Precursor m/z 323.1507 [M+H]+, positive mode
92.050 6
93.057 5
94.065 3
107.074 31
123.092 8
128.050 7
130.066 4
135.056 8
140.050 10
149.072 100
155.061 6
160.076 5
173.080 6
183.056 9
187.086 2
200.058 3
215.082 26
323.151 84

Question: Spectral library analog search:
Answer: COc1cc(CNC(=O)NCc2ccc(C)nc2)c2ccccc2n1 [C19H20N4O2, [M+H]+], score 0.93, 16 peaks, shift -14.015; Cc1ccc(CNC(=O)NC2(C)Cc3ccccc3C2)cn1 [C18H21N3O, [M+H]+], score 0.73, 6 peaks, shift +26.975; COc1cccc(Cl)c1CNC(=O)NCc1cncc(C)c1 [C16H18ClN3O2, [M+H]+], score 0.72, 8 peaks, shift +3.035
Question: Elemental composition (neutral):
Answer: C18H18N4O2
Question: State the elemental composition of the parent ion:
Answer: C18H19N4O2+
Question: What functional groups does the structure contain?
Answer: methoxy; urea; benzene ring; pyridine
Question: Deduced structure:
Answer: c1cncc(CNC(=O)NCc2cc(OC)nc3ccccc23)c1
Question: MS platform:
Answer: Bruker timsTOF Pro 2
Question: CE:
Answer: 20/40/60 eV combined
Question: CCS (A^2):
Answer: 170.8
